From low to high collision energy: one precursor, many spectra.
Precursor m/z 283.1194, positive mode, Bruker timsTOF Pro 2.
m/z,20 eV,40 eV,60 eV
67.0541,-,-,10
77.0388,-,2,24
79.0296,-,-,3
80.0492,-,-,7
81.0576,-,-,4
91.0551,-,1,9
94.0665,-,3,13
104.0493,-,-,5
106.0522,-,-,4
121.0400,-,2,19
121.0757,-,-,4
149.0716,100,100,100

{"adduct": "[M+H]+", "fragments": "149.0716 C8H9N2O+, 121.0400 C6H5N2O+, 94.0665 C6H8N+, 77.0388 C6H5+, 67.0541 C5H7+", "formula": "C15H14N4O2", "smiles": "N#Cc1ccc(O)c(NC(=O)c2[nH]nc3c2CCCC3)c1"}
